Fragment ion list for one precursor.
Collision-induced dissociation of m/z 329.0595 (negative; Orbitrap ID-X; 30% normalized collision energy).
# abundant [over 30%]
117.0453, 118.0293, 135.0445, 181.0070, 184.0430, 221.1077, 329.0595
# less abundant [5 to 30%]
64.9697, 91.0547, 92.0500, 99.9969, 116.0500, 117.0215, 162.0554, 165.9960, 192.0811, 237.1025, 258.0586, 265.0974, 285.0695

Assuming [M-H]-, subtracting the adduct gives 329.0595 + 1.0073 = 330.0668 Da for the neutral.
Neutral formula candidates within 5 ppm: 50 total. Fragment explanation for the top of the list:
C11H15ClN6O2S +0.6 ppm, 84%
C16H14N2O4S -2.0 ppm, 98%
C9H14N8O2S2 -4.1 ppm, 89%
Highest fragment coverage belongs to C16H14N2O4S, which deviates by -2.0 ppm and has RDBE 11.
Annotated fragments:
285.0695 C15H13N2O2S-, loss of carbon dioxide (CO2)
184.0430 C8H10NO2S-, loss of C8H3NO2
181.0070 C7H5N2O2S-, loss of C9H8O2
165.9960 C7H4NO2S-, loss of C9H9NO2
162.0554 C9H8NO2-, loss of C7H5NO2S
135.0445 C8H7O2-, loss of C8H6N2O2S
116.0500 C8H6N-, loss of C8H7NO4S
91.0547 C7H7-, loss of C9H6N2O4S
64.9697 HO2S-, loss of C16H12N2O2
It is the C16H14N2O4S compound drawn as N#Cc1ccccc1S(=O)(=O)NCCc1cccc(C(=O)O)c1.
